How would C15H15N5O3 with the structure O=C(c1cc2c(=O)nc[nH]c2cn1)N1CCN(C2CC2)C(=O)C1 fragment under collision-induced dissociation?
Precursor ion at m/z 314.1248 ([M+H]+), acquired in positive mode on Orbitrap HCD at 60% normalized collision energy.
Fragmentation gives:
strong (>30%): 97.076 112.099 164.045
medium (5-30%): 111.092 146.035 173.046 192.040
weak (<5%): 118.040
